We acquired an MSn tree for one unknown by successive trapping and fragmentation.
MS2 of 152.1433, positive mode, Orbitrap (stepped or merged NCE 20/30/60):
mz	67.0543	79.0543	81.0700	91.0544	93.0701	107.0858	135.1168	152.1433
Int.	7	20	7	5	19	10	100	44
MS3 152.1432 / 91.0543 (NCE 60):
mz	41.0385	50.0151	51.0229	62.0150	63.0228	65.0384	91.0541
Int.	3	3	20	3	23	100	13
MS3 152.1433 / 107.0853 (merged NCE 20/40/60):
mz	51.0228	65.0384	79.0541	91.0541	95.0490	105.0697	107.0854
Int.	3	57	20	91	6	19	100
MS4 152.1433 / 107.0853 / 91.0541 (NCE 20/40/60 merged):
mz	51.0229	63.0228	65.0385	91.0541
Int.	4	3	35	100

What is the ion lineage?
C10H18N+, minus C3H11N gives C7H7+
C10H18N+, minus C2H7N gives C8H11+, minus CH4 gives C7H7+
- Give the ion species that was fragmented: [M+H]+
- Composition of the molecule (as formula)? C10H17N
- What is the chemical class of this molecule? Organonitrogen compounds / Amines
- SMILES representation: NC12CC3CC(CC(C3)C1)C2
- What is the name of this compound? amantadine
